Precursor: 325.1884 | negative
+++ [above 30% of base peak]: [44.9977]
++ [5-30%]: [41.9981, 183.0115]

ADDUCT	[M+HCOO]-
FORMULA	C14H24N4O2
DIAGNOSTIC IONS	41.9981 = cyanate
GROUPS	alcohol; urea; pyrazole
SMILES	Cn1cc(NC(=O)NCC2(O)CCCCC2)c(CC)n1
INSTRUMENT	Orbitrap ID-X
COLLISION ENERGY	NCE 60
